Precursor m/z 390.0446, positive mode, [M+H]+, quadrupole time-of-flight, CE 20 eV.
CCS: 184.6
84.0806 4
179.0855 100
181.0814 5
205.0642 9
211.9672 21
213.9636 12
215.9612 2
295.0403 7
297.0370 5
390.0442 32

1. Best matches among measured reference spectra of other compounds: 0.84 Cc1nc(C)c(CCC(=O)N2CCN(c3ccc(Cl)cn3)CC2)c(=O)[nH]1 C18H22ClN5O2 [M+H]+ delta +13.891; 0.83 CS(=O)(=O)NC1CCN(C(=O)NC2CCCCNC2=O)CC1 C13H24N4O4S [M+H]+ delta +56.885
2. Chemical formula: C15H17Cl2N3O3S
3. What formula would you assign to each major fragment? 295.0403 C14H13Cl2N2O+; 211.9672 C9H4Cl2NO+; 205.0642 C7H13N2O3S+; 84.0806 C5H10N+
4. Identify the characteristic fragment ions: 84.0806 = tetrahydropyridinium (piperidine type)
5. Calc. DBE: 8
6. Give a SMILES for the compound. N(C1CCN(C(=O)c2[nH]c3ccc(Cl)cc3c2Cl)CC1)S(C)(=O)=O
